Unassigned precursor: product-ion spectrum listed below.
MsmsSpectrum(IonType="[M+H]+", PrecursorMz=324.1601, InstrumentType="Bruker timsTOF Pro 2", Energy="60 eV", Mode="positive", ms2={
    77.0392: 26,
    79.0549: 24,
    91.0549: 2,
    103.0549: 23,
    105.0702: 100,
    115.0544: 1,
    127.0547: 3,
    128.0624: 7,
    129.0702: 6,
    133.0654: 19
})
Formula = C20H21NO3
Smiles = Cc1cccc(C(=O)N2CC(C(=O)O)C(c3ccccc3)C2)c1C
